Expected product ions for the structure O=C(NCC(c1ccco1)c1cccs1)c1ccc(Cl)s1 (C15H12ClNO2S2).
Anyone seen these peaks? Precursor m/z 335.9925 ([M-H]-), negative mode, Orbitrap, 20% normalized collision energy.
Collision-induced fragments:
Major [over 30%]: [163.0214 [C9H7OS-], 116.9565 [C4H2ClS-]]
Moderate [5 to 30%]: [41.9980 [CNO-], 159.9621 [C5H3ClNOS-], 335.9916 [C15H11ClNO2S2-], 135.0266 [C8H7S-]]
